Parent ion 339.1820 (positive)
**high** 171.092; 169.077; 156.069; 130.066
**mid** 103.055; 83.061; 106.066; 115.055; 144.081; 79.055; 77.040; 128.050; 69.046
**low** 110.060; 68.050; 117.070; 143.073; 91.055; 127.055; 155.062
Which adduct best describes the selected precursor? [M+H]+. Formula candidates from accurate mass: C19H22N4O2 (+1.3 ppm), C13H27ClN4O4 (+7.8 ppm), C7H19F5N10 (+9.7 ppm); 39 CHNOPSFCl formulas within 10 ppm. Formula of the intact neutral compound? C19H22N4O2. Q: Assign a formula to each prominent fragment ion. 171.092 C11H11N2+, 169.077 C11H9N2+, 144.081 C10H10N+, 130.066 C9H8N+, 106.066 C7H8N+, 103.055 C8H7+, 83.061 C4H7N2+, 79.055 C6H7+. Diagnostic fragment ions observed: 77.040 = phenyl. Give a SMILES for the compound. Cc1noc(C)c1CCC(=O)NC(Cc1ncc[nH]1)c1ccccc1. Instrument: Bruker timsTOF Pro 2. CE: 60 eV. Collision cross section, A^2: 176.0.
